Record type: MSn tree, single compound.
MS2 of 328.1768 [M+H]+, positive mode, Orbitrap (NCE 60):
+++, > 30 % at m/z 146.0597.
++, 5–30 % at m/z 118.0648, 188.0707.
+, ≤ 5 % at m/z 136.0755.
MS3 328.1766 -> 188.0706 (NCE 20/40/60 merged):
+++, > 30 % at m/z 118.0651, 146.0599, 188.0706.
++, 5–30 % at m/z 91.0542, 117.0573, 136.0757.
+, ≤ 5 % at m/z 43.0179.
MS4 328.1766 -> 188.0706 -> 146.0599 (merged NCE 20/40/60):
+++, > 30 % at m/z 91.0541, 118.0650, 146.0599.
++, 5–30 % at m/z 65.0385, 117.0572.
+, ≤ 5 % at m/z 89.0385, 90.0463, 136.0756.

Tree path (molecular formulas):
C17H22N5O2+ -(C6H12N4)-> C11H10NO2+ -(C2H2O)-> C9H8NO+
{"formula": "C17H21N5O2", "smiles": "c1cc2c(cc1C(=O)NC(C)c1n[nH]c(CC)n1)CCN2C(C)=O", "name": "1-acetyl-N-[1-(5-ethyl-1H-1,2,4-triazol-3-yl)ethyl]-2,3-dihydro-1H-indole-5-carboxamide"}
